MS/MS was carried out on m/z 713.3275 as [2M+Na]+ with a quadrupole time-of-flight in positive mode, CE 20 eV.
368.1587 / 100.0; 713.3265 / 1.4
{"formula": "C18H23N3O4", "precursor_ion": "C36H46N6NaO8+", "fragments": "368.1587 C18H23N3NaO4+"}
